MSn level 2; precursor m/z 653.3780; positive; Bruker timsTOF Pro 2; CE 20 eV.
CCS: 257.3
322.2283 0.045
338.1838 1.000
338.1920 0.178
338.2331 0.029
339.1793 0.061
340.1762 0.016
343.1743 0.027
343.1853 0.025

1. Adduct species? [2M+Na]+
2. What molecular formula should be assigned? C18H25N3O2
3. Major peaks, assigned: 338.1838 C18H25N3NaO2+
